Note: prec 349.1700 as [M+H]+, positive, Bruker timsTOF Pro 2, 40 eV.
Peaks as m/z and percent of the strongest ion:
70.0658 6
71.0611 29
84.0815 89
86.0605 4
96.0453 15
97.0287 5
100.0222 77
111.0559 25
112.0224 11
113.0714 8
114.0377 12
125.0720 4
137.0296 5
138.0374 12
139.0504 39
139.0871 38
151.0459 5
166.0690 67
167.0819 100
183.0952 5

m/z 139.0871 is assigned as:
C7H11N2O+
Deduce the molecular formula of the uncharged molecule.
C17H24N4O2S
2D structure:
n1oc(CCCC(=O)N2CCCCC2c2nc(C)cs2)nc1CC
